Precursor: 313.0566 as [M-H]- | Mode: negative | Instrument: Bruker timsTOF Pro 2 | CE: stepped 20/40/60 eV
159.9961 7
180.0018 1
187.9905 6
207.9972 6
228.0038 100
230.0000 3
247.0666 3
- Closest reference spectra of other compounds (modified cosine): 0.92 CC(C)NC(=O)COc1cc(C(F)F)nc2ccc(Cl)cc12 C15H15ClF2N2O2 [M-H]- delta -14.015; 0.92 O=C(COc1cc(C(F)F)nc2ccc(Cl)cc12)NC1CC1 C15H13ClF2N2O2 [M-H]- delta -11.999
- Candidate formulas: C10H14F3N2O4P (-1.4 ppm), C14H13ClF2N2O2 (+1.6 ppm), C9H14Cl2F2N6 (+4.4 ppm), C11H20Cl2N2O2S (+5.2 ppm), C8H15ClF4N2O4 (-5.6 ppm); 70 CHNOPSFCl formulas within 10 ppm
- Top-ranked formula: C14H13ClF2N2O2
- What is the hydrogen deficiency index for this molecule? 8
- Annotation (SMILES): Clc1ccc2nc(C(F)F)cc(OCC(=O)NCC)c2c1
